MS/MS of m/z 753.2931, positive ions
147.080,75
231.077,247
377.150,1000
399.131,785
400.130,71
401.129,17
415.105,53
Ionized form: [2M+H]+
How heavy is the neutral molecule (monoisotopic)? 376.1423
Molecular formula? C22H20N2O4
What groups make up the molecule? amide; benzene ring; furan
Top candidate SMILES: Cc1cccc2c1OCCC2NC(=O)c1cccc(NC(=O)c2ccco2)c1
Instrument: Bruker timsTOF Pro 2
Energy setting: 20 eV
Collision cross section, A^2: 282.2
